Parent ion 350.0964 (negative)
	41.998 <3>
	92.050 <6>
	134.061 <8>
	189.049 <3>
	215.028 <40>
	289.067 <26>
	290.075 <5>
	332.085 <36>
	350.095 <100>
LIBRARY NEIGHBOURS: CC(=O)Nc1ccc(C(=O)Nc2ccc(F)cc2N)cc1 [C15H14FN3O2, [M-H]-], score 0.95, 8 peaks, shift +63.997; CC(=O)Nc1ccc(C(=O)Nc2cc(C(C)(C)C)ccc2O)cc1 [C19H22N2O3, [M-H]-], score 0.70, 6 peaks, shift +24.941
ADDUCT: [M-H]-
NEUTRAL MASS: 351.1041
FORMULA: C19H17N3O2S
FRAGMENTS: 332.085 C19H14N3OS-; 215.028 C11H7N2OS-; 134.061 C8H8NO-
GROUPS: amide; aniline nitrogen; benzene ring; thiophene
SMILES: CC(=O)Nc1ccc(C(=O)Nc2cc(-c3cccs3)ccc2N)cc1
INSTRUMENT: Orbitrap ID-X
COLLISION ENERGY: NCE 20/45/60 merged
